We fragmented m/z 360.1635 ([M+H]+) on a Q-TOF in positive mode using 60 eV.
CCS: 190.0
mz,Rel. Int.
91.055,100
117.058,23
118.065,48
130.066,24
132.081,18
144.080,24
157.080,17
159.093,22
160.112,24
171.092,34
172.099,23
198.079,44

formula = C18H19F2N5O
rdbe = 11
groups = amide, benzene ring, pyrazole
smiles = C(F)(F)n1cc(NC(=O)c2cnn(-c3ccc(C)cc3)c2CCC)cn1
